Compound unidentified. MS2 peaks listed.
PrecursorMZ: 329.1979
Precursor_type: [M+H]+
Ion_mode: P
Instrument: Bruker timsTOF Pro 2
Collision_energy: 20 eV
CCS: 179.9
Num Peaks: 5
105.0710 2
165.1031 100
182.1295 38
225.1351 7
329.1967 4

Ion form [M+H]+; neutral M computed as 329.1979 - 1.0073 = 328.1906.
29 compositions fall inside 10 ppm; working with C18H24N4O2 (+2.1 ppm; RDBE 9).
Product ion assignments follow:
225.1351 C10H17N4O2+, loss of C8H8
182.1295 C9H16N3O+, loss of C9H9NO
165.1031 C9H13N2O+, loss of C9H12N2O
Structural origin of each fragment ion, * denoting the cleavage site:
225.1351 *NC(=O)NC1CCCOC1c1cnn(C)c1
182.1295 *NC1CCCOC1c1cnn(C)c1
165.1031 *C1CCCOC1c1cnn(C)c1
Hit: 3-[(2R,3S)-2-(1-methyl-1H-pyrazol-4-yl)oxan-3-yl]-1-(1-phenylethyl)urea, C18H24N4O2, CC(NC(=O)NC1CCCOC1c1cnn(C)c1)c1ccccc1
Note: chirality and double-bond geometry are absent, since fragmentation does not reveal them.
